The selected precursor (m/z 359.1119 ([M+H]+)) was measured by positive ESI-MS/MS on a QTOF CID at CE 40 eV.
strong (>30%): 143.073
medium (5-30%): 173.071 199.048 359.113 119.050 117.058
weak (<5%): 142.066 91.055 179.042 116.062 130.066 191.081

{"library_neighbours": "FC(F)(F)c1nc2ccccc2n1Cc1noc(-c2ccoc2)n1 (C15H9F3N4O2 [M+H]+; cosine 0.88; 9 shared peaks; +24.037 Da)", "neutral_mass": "358.1041", "candidate_formulas": "C18H13F3N4O (+1.3 ppm), C18H16F2N4S (-4.9 ppm), C14H22Cl2F2N2O2 (+5.5 ppm), C15H23ClF3O2P (-8.4 ppm), C17H21Cl2FN2O (+8.7 ppm); 112 CHNOPSFCl formulas within 10 ppm", "formula": "C18H13F3N4O", "smiles": "c1(-c2ccc(C)cc2)nc(Cn2c(C(F)(F)F)nc3ccccc32)no1"}
